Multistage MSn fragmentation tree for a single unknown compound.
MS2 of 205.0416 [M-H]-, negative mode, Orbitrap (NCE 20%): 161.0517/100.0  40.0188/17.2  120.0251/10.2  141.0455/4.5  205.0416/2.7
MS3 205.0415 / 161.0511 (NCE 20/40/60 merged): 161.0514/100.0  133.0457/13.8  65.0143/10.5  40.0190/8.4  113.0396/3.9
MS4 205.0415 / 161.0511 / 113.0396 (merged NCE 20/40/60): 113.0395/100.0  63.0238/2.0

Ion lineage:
C10H6FN2O2-, minus CO2 gives C9H6FN2-, minus FHN2 gives C9H5-
Formula	C10H7FN2O2
Smiles	c1(C(=O)O)cc(-c2ccc(F)cc2)n[nH]1
